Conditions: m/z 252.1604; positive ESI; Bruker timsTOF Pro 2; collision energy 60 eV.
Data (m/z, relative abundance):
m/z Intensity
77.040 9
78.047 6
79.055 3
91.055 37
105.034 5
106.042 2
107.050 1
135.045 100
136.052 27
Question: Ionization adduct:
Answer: [M+H]+
Question: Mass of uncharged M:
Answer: 251.1521
Question: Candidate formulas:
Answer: C14H21NO3 (+3.9 ppm), C9H22ClN5O (+7.3 ppm), C8H22N5O2P (+8.0 ppm); 8 CHNOPSFCl formulas within 10 ppm
Question: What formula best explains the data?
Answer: C14H21NO3
Question: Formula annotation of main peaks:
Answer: 136.052 C8H8O2+; 135.045 C8H7O2+; 91.055 C7H7+; 78.047 C6H6+; 77.040 C6H5+
Question: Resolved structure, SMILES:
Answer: c1ccc(CNC2CCOCC2)c(OC)c1OC
